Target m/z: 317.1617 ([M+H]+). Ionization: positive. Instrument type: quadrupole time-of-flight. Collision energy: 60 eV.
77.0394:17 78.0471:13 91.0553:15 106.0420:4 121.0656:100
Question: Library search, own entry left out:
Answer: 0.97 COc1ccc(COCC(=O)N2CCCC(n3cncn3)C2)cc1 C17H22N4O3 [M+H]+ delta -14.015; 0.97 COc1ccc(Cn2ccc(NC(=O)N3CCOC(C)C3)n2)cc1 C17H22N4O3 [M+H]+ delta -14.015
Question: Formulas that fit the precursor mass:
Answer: C11H23F3N4OS (-0.1 ppm), C16H20N4O3 (+2.8 ppm), C11H21ClN8O (+5.5 ppm); 36 CHNOPSFCl formulas within 10 ppm
Question: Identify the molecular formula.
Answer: C16H20N4O3
Question: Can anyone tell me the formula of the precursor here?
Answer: C16H21N4O3+
Question: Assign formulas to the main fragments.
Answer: 121.0656 C8H9O+; 91.0553 C7H7+; 78.0471 C6H6+; 77.0394 C6H5+
Question: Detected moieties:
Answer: lactam, methoxy, benzene ring
Question: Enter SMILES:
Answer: Cc1nnc(N2CCCN(Cc3ccc(OC)cc3)C(=O)C2)o1
